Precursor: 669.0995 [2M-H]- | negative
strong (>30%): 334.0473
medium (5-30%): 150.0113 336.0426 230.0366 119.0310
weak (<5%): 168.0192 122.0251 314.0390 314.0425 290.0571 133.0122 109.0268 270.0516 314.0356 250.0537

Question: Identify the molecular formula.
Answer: C14H13ClF3NO3
Question: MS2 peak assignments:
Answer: 150.0113 C8H5ClN-; 122.0251 C6H4NO2-; 119.0310 C5H5F2O-
Question: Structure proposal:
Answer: Cc1cc(C(=O)N2CC(C(=O)O)C(C(F)(F)F)C2)ccc1Cl
Question: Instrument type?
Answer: Bruker timsTOF Pro 2
Question: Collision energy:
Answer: 40 eV
Question: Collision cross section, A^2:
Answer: 233.3
